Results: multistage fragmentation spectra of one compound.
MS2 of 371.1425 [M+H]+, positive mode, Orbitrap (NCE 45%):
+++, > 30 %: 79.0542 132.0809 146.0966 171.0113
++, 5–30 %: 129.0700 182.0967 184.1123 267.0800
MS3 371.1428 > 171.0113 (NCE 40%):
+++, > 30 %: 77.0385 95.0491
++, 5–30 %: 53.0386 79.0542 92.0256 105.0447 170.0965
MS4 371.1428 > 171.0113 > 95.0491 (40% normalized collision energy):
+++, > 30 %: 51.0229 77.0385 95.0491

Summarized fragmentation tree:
C20H23N2O3S+ -(C13H16N2)-> C7H7O3S+ -(CO2S)-> C6H7O+
Formula	C20H22N2O3S
Smiles	COc1ccccc1S(=O)(=O)NCC#CCN1CCc2ccccc2C1
